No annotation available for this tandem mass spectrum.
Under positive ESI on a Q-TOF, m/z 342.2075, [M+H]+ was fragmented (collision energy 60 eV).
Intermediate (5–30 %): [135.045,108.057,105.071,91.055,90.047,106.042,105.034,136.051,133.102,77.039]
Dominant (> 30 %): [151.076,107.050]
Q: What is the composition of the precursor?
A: C21H28NO3+
Q: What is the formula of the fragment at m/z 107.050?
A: C7H7O+
Q: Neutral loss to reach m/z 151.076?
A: C12H17NO
Q: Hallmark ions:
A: 107.050 = hydroxybenzyl, 91.055 = benzyl/tropylium, 77.039 = phenyl
Q: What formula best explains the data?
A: C21H27NO3
Q: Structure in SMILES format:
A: COc1ccc(CNC(=O)CC(C)(C)c2ccc(C)cc2)cc1OC
